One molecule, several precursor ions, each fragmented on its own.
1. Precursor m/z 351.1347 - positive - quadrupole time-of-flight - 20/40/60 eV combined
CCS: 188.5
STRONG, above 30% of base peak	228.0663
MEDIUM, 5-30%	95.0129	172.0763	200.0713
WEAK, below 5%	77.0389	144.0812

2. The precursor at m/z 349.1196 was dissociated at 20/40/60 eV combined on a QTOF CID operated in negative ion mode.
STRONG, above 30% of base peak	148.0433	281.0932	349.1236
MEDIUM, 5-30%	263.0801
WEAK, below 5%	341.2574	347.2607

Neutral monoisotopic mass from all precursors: 350.1274 from 351.1347 as [M+H]+, 350.1269 from 349.1196 as [M-H]-.
Formula: C20H18N2O4
Fragments: from the [M-H]- precursor, 148.0433 C8H6NO2-
Smiles: Cc1ccc(NC(=O)c2ccc(C)c(NC(=O)c3ccco3)c2)c(O)c1
